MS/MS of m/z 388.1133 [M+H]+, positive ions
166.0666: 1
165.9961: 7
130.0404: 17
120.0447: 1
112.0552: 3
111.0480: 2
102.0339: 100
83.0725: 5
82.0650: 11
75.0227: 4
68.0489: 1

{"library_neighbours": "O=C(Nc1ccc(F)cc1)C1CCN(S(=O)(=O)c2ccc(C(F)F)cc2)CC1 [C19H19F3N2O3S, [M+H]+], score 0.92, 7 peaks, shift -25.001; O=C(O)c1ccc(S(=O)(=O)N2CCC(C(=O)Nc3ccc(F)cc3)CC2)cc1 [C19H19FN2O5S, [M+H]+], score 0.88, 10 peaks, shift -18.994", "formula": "C19H18FN3O3S", "precursor_ion": "C19H19FN3O3S+", "fragments": "165.9961 C7H4NO2S+; 102.0339 C7H4N+; 83.0725 C5H9N+; 82.0650 C5H8N+; 75.0227 C6H3+", "rdbe": "12", "smiles": "O=C(Nc1ccc(F)cc1)C1CCN(S(=O)(=O)c2ccc(C#N)cc2)CC1", "instrument": "Bruker timsTOF Pro 2", "collision_energy": "60 eV", "ccs": "191.4"}
